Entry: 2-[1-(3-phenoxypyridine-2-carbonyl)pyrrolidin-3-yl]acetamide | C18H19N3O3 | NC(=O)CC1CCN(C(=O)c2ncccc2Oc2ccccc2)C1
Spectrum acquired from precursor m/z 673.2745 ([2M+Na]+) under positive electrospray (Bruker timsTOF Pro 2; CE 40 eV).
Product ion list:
143.1534: 0.09, 168.0943: 0.06, 348.1323: 1.00 "C18H19N3NaO3+"
Ion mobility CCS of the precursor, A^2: 255.5
